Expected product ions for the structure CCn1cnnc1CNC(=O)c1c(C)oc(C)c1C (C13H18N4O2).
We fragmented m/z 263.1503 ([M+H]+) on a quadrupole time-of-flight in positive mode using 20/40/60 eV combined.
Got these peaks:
- >30%: 137.0602
- 5-30%: 263.1503	109.0655	95.0493	67.0546
CCS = 164.2
